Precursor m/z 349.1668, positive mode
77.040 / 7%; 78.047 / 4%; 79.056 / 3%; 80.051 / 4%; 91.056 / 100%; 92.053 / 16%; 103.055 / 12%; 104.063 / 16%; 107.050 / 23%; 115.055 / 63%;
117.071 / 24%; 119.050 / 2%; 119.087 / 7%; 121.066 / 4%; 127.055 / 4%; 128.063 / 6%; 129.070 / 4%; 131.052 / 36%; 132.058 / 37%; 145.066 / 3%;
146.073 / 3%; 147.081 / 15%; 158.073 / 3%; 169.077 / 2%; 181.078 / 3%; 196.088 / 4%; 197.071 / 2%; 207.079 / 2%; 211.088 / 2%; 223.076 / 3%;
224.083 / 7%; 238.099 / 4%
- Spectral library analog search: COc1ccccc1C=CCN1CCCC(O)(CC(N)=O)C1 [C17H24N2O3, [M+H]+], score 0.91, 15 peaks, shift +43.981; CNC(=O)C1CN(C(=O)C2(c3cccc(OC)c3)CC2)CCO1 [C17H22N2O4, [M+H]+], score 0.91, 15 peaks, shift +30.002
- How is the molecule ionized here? [M+H]+
- Which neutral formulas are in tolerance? C20H20N4O2 (+2.6 ppm), C12H24N6O4S (+4.4 ppm), C13H17FN10O (+7.0 ppm), C13H25FN6S2 (+8.4 ppm), C12H27F2N2O5P (-8.7 ppm); 60 CHNOPSFCl formulas within 10 ppm
- Composition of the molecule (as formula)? C20H20N4O2
- Structural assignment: C(c1ccncc1)n1ccc(NC(=O)C2(c3cccc(OC)c3)CC2)n1
- Name: 1-(3-methoxyphenyl)-N-{1-[(pyridin-4-yl)methyl]-1H-pyrazol-3-yl}cyclopropane-1-carboxamide
- Which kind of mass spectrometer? Bruker timsTOF Pro 2
- Collision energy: 60 eV
- CCS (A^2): 190.8
